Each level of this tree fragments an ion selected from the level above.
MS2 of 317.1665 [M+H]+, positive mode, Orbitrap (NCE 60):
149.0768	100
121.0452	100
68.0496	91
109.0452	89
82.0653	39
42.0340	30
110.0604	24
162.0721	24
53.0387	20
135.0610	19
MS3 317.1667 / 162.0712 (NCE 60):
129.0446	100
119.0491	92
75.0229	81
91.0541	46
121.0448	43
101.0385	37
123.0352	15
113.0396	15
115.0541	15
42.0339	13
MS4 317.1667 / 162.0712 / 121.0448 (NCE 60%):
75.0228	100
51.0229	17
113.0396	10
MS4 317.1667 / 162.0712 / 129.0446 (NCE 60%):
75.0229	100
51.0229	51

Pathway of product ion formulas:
C18H22FN2O2+, minus C8H13NO2 gives C10H9FN+, minus C2H3N gives C8H6F+
Chemical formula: C18H21FN2O2. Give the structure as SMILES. Cc1noc(C)c1CN(C)C(=O)C1(c2cccc(F)c2)CCC1.
